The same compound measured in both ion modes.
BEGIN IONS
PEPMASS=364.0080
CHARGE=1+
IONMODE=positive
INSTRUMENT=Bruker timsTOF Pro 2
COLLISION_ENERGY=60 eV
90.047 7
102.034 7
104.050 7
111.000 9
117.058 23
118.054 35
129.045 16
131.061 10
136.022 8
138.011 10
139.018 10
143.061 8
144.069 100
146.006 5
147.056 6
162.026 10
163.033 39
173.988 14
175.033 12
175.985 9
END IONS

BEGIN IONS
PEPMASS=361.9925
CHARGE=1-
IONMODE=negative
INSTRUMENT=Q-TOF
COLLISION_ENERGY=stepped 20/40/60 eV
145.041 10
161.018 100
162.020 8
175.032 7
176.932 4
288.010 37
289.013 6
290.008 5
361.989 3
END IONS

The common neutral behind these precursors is 363.0007 from 364.0080 as [M+H]+; 362.9998 from 361.9925 as [M-H]-.
formula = C16H11Cl2N3OS
fragments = from the [M-H]- precursor, 161.018 C8H5N2S-
smiles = c1cccc2ncnc(SCC(=O)Nc3ccc(Cl)cc3Cl)c12
